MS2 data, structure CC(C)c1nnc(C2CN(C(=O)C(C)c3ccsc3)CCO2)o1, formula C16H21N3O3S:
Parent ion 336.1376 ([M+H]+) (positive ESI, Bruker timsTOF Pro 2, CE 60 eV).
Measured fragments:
|m/z|intensité|attribution|
|-----|-----|-----|
|169.0972|4|C8H13N2O2+|
|128.0825|2|C5H10N3O+|
|127.0874|2|C6H11N2O+|
|113.0713|7|C5H9N2O+|
|113.0208|7||
|111.0267|100|C6H7S+|
|86.0604|15|C4H8NO+|
|85.0105|2|C4H5S+|
|77.0389|18||
|72.0446|4|C3H6NO+|
|67.0545|8||
Ion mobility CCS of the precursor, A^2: 171.6
